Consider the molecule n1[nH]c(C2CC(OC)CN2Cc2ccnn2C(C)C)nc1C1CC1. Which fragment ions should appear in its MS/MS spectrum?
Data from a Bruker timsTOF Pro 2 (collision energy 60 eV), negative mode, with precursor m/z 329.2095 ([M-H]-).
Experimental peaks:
strong (>30%): 121.0642 134.0721 173.0824
medium (5-30%): 91.0283 105.0457 133.0512 135.0711 147.0794 160.0888 162.0669 172.0748 175.1002
weak (<5%): 132.0556 148.0896
